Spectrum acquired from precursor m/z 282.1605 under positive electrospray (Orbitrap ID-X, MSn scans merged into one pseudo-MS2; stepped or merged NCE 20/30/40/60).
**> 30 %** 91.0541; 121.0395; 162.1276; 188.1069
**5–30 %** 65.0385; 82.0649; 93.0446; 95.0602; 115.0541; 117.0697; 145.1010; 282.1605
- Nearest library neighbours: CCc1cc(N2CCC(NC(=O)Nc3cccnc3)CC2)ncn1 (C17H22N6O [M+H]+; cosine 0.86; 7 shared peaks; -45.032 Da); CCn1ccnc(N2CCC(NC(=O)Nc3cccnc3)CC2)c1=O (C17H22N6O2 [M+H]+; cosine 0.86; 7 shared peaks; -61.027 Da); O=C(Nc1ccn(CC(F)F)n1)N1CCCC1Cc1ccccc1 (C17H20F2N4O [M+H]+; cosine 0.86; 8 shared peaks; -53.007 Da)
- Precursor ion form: [M+H]+
- Calculate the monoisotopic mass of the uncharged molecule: 281.1528
- Provide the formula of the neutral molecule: C17H19N3O
- Fragment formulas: 188.1069 C12H14NO+; 162.1276 C11H16N+; 145.1010 C11H13+; 121.0395 C6H5N2O+; 117.0697 C9H9+; 115.0541 C9H7+; 95.0602 C5H7N2+; 91.0541 C7H7+
- What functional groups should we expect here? urea; benzene ring; pyridine; piperidine
- Tentative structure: O=C(Nc1ccncc1)N1CCCCC1c1ccccc1
